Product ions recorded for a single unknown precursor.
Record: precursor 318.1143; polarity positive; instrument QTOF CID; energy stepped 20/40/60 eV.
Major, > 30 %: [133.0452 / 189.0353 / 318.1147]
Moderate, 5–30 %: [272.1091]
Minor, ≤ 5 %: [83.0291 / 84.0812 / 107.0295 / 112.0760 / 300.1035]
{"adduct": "[M+H]+", "formula": "C17H16FNO4", "smiles": "CC1(C(=O)O)CCN(C(=O)c2ccc(-c3ccc(F)cc3)o2)C1"}
